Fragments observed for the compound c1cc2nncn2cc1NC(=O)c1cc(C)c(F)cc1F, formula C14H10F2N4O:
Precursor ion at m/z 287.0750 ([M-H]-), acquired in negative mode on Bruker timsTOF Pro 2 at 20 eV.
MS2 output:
127.0363 7 (C7H5F2-)
159.0310 71 (C7H3N4O-)
244.0690 3
267.0696 27 (C14H8FN4O-)
287.0757 100 (C14H9F2N4O-)
Ion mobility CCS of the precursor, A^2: 165.0
